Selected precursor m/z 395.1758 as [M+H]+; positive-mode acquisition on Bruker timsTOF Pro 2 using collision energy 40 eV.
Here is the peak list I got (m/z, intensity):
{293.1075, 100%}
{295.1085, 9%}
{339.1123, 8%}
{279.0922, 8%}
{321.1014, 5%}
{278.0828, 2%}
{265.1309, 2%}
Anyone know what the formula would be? C18H26N4O4S
Detected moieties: ester; thioether; pyrimidine
Which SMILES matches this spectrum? C(C)(C)(C)OC(=O)CSc1nc(C(C)(C)C)nc2c1c(=O)n(C)c(=O)n2C
